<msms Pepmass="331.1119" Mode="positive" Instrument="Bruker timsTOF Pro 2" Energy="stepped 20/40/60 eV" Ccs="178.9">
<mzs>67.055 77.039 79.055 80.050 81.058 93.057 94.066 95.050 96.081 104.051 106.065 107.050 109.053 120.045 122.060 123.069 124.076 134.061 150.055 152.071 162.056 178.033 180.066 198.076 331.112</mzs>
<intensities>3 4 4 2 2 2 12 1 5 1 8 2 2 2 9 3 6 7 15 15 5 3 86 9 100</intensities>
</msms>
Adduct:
[M+H]+
Anyone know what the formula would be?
C17H18N2O3S
Which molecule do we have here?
4-[2-(oxan-4-yl)-1,3-oxazole-4-carbonyl]-3,4-dihydro-2H-1,4-benzothiazine
Which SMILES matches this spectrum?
O=C(c1coc(C2CCOCC2)n1)N1CCSc2ccccc21
